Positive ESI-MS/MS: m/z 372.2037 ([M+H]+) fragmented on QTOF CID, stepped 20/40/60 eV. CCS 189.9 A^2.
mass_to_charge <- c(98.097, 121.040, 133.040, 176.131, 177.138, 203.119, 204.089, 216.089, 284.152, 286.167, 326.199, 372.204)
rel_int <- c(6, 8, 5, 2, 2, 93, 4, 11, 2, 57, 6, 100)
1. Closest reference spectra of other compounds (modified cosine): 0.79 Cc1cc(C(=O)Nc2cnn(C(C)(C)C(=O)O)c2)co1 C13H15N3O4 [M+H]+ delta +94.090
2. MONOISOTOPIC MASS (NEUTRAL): 371.1957
3. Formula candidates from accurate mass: C19H25N5O3 (+1.8 ppm), C16H32ClF2N3S (-2.5 ppm), C14H23F2N9O (-7.9 ppm), C16H35Cl2N3S (+9.6 ppm); 50 CHNOPSFCl formulas within 10 ppm
4. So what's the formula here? C19H25N5O3
5. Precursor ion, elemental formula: C19H26N5O3+
6. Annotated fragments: 326.199 C18H24N5O+, 286.167 C15H20N5O+, 216.089 C10H10N5O+, 203.119 C12H15N2O+, 121.040 C6H5N2O+
7. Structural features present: carboxylic acid, amide, pyridine, pyrazole
8. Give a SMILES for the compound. CC(C)(C(=O)O)n1cc(NC(=O)c2ccc(N3CCCCCC3)nc2)cn1
